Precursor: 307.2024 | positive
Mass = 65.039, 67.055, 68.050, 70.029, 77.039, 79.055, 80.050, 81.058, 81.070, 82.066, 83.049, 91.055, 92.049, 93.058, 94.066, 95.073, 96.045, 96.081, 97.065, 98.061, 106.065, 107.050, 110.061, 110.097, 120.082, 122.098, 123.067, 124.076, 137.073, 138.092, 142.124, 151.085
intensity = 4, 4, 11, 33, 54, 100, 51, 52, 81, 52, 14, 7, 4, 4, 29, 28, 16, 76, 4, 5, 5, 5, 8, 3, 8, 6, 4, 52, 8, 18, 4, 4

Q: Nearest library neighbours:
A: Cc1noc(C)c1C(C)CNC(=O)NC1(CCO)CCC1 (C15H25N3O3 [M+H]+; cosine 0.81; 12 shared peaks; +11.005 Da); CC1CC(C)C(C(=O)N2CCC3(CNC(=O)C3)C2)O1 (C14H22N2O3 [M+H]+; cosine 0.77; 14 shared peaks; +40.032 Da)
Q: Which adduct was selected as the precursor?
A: [M+H]+
Q: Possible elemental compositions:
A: C10H26N8OS (+0.3 ppm), C17H26N2O3 (+2.6 ppm), C15H23FN6 (-5.6 ppm); 14 CHNOPSFCl formulas within 10 ppm
Q: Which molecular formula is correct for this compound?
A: C17H26N2O3
Q: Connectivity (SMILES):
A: CCC(C(=O)N1CCOC2CCCCC21)c1c(C)noc1C
Q: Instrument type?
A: Bruker timsTOF Pro 2
Q: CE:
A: 60 eV
Q: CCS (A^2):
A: 176.2
